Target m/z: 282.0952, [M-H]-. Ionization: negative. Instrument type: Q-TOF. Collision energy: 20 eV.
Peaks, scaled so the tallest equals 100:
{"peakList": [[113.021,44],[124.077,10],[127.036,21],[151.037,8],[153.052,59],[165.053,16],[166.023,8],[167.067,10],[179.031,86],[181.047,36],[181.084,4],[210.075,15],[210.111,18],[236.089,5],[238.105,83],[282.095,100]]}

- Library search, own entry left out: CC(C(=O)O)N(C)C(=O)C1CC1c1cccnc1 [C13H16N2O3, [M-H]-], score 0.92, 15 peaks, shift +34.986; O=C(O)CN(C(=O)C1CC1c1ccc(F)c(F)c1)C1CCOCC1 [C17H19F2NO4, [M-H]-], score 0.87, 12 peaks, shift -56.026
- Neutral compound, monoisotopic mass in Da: 283.1020
- Which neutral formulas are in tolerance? C14H15F2NO3 (+1.7 ppm), C11H16F3NO4 (-2.4 ppm), C9H15F6NO2 (+6.3 ppm), C8H18ClN5O4 (-8.0 ppm), C9H18FN3O4S (+8.0 ppm); 25 CHNOPSFCl formulas within 10 ppm
- Formula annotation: C14H15F2NO3
- Assign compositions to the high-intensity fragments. 238.105 C13H14F2NO-, 179.031 C10H5F2O-, 153.052 C9H7F2-
- Which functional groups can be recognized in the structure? carboxylic acid, amide, benzene ring, aryl fluoride
- Putative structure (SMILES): c1cc(C2CC2C(=O)N(CC)CC(=O)O)cc(F)c1F
